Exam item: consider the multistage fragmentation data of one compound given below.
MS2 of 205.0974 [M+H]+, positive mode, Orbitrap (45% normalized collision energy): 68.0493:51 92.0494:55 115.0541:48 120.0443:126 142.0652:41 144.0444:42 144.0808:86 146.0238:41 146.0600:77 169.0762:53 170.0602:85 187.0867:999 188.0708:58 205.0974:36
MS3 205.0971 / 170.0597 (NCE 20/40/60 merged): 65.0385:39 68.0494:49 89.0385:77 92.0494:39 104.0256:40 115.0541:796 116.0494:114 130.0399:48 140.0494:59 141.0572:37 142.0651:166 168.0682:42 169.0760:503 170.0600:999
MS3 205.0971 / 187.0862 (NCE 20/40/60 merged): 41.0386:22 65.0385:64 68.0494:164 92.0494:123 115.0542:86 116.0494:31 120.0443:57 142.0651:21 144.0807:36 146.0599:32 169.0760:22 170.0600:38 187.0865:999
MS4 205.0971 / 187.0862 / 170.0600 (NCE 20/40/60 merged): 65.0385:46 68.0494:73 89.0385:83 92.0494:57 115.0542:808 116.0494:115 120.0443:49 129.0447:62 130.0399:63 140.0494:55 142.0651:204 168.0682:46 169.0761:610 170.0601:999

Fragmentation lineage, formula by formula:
C11H13N2O2+, minus H5NO gives C11H8NO+
C11H13N2O2+, minus H2O gives C11H11N2O+, minus H3N gives C11H8NO+
Question: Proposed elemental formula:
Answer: C11H12N2O2
Question: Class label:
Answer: Organoheterocyclic compounds > Diazanaphthalenes
Question: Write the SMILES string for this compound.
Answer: OCCCc1nc(O)c2ccccc2n1
Question: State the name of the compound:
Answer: Pegamine
Question: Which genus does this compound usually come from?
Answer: Peganum
